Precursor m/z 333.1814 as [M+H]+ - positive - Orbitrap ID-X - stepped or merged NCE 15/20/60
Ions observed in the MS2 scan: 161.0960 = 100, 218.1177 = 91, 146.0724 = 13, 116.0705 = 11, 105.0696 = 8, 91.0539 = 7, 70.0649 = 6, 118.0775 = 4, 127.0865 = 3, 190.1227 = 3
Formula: C18H24N2O4
Smiles: CC(C)(C)c1ccc(C(=O)NCC(=O)NC(C(=O)O)C2CC2)cc1
